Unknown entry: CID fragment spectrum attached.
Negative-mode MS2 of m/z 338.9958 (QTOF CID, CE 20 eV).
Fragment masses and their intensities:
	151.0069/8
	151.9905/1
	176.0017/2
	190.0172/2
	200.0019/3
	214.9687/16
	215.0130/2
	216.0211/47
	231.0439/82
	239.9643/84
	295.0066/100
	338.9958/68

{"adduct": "[M-H]-", "formula": "C12H9ClN4O4S", "smiles": "O=S(=O)(Nc1cc(C(=O)O)n(C)n1)c1ccc(C#N)c(Cl)c1"}
